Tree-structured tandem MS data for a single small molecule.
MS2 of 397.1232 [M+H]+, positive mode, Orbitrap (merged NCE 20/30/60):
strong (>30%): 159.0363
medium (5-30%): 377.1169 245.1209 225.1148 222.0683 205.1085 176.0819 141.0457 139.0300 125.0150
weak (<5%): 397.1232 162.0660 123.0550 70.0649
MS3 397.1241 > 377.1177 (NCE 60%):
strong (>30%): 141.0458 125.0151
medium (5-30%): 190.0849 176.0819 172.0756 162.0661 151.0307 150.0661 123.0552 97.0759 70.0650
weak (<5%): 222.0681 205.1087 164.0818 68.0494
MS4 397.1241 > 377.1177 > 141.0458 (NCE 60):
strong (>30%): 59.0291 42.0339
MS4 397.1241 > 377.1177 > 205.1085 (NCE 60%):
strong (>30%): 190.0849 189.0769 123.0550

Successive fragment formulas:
C18H20ClF2N4O2+ -(FH)-> C18H19ClFN4O2+ -(C12H13ClN2O)-> C6H6FN2O+
C18H20ClF2N4O2+ -(FH)-> C18H19ClFN4O2+ -(C8H6ClFO)-> C10H13N4O+
{"formula": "C18H19ClF2N4O2", "smiles": "Cn1cc(C(=O)N2CCN(C(=O)Cc3ccc(Cl)cc3)CC2)c(C(F)F)n1", "name": "2-(4-chlorophenyl)-1-{4-[3-(difluoromethyl)-1-methyl-1H-pyrazole-4-carbonyl]piperazin-1-yl}ethan-1-one"}
